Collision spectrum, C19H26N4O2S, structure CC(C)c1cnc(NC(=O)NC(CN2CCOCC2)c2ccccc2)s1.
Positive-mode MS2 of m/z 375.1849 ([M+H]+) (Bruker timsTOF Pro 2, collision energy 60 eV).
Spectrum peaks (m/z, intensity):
m/z	INTENSITY	Annotation
91.055	41	C7H7+
105.071	62	C8H9+
117.071	23	C9H9+
128.050	36	C9H6N+
143.064	46	C6H11N2S+
154.020	38	C6H6N2OS+
169.043	91	C7H9N2OS+
190.123	100	C12H16NO+
Ion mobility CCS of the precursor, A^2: 196.0
